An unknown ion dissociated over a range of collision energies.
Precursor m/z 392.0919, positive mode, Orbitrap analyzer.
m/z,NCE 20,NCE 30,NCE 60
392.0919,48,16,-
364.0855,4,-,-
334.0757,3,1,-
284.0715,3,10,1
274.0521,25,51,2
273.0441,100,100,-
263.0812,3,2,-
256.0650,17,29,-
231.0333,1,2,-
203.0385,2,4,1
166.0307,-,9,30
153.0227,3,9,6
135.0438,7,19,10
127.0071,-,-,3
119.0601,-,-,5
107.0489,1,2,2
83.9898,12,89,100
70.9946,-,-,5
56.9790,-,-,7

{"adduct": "[M+H]+", "fragments": "284.0715 C12H10N7S+; 273.0441 C12H9N4O2S+; 166.0307 C6H6N4S+; 135.0438 C8H7O2+", "formula": "C18H13N7O2S", "smiles": "n1nn(Cc2nnc3sc(C4COc5ccccc5O4)nn23)c2ccccc12"}
